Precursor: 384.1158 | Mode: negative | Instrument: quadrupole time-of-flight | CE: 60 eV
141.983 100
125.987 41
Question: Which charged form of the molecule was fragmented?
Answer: [M-H]-
Question: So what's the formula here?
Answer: C17H24ClN3O3S
Question: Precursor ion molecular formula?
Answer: C17H23ClN3O3S-
Question: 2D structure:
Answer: CC(C)CCn1ncc(NS(=O)(=O)c2cccc(Cl)c2O)c1C(C)C
Question: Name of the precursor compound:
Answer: 3-chloro-2-hydroxy-N-[1-(3-methylbutyl)-5-(propan-2-yl)-1H-pyrazol-4-yl]benzene-1-sulfonamide
